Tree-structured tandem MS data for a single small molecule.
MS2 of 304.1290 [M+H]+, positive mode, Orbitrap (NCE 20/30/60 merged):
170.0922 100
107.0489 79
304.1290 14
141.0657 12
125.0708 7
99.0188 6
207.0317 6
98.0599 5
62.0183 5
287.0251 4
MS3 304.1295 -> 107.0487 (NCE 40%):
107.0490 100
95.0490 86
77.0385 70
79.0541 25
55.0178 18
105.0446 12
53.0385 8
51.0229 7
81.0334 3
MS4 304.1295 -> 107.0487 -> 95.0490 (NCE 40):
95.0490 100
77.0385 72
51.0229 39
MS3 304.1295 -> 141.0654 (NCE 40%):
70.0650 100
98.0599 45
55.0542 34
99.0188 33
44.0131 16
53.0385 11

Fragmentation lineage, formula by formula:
C15H18N3O4+ -(C8H11N3O3)-> C7H7O+ -(C)-> C6H7O+
C15H18N3O4+ -(C9H9NO2)-> C6H9N2O2+
Determine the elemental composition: C15H17N3O4
What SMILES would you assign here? O=C1NC(=O)C2(CCCN(C(=O)Cc3ccc(O)cc3)C2)N1
